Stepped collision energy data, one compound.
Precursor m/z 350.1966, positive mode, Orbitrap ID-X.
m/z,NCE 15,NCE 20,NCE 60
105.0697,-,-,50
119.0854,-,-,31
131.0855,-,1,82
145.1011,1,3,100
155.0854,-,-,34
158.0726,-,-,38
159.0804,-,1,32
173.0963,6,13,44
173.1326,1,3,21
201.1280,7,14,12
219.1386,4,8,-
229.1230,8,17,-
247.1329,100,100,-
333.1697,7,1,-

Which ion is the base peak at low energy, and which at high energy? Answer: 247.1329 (C15H19O3+) and 145.1011 (C11H13+), respectively.
ADDUCT: [M+NH4]+
FRAGMENTS: 247.1329 C15H19O3+, 229.1230 C15H17O2+, 201.1280 C14H17O+, 173.1326 C13H17+, 173.0963 C12H13O+, 159.0804 C11H11O+, 158.0726 C11H10O+, 155.0854 C12H11+
FORMULA: C19H24O5
CLASS: Terpene lactones
SMILES: C=C(C)C(=O)OC1C2C(CC(C)C3C=CC(=O)C31C)OC(=O)C2C
NAME: Arnicolide D
